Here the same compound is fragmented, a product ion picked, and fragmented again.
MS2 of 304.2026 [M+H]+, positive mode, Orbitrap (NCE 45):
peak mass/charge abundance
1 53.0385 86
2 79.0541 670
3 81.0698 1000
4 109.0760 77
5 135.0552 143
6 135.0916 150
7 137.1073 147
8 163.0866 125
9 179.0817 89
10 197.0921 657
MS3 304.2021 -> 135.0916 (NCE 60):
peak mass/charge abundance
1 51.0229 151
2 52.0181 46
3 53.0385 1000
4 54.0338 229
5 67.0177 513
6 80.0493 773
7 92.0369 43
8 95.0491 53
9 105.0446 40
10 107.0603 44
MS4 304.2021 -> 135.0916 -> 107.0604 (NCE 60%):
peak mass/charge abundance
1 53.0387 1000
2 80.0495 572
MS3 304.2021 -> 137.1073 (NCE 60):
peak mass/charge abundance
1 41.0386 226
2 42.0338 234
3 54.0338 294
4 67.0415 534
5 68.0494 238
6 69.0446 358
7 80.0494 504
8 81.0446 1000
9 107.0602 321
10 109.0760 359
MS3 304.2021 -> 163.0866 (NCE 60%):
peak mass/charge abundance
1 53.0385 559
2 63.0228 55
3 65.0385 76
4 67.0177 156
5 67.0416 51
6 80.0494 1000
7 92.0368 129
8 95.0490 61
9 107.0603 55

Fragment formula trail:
C17H26N3O2+ -(C9H15NO2)-> C8H11N2+ -(C2H4)-> C6H7N2+
C17H26N3O2+ -(C9H13NO2)-> C8H13N2+
C17H26N3O2+ -(C8H15NO)-> C9H11N2O+
Which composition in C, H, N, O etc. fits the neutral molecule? C17H25N3O2
2D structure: CCn1nc2c(c1C(=O)NCC=CC1CC1)CC(C)OC2C
